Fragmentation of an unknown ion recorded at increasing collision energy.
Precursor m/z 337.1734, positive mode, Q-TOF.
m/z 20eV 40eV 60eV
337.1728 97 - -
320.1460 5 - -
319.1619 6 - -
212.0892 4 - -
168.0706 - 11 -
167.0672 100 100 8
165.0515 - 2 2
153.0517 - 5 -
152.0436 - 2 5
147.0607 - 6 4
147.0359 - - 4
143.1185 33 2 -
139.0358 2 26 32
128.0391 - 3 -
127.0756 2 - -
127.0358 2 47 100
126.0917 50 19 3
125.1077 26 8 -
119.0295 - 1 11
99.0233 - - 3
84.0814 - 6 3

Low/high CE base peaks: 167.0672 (C10H9F2+) / 127.0358 (C7H5F2+).
ADDUCT: [M+H]+
FRAGMENTS: 167.0672 C10H9F2+, 143.1185 C7H15N2O+, 139.0358 C8H5F2+, 127.0358 C7H5F2+, 126.0917 C7H12NO+, 125.1077 C7H13N2+, 119.0295 C8H4F+
FORMULA: C18H22F2N2O2
SMILES: CC1(C)NC(=O)CCC1NC(=O)C1(c2ccc(F)cc2F)CCC1
